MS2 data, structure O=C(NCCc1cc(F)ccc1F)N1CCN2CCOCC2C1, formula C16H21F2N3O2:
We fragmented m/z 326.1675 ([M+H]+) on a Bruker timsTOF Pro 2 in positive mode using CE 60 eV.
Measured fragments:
[70.0659]=0.06
[82.0658]=0.04
[84.0689]=0.03
[84.0811]=0.03
[86.0607]=0.07
[97.0766]=0.06
[98.0605]=0.05
[98.0837]=0.03
[99.0925]=0.11
[100.0763]=0.35
[101.0394]=0.11
[112.0761]=0.06
[114.0919]=0.08
[121.0454]=0.11
[128.0953]=0.03
[141.0520]=0.05
[141.1030]=0.20
[143.1184]=1.00
Ion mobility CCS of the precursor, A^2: 168.0
